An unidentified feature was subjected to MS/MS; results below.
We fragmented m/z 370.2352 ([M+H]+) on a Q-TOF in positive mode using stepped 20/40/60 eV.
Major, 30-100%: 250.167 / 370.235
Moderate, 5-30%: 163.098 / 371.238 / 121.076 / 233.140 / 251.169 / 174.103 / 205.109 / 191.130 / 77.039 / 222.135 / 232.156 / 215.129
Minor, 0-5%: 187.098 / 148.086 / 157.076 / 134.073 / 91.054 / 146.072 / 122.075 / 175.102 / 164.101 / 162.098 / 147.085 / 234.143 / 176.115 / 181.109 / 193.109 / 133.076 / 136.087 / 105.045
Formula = C19H27N7O
Smiles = CNC(=O)c1nc(C)c(C)c(N2CCC(NCc3cc(C4CC4)[nH]n3)C2)n1
